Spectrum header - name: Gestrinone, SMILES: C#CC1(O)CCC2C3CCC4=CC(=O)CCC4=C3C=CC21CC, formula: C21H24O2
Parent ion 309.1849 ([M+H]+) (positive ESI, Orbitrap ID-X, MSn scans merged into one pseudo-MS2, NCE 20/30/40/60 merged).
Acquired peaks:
199.112	33
228.151	22
239.143	27
241.158	58
262.135	28
263.142	11
291.174	25
309.185	100
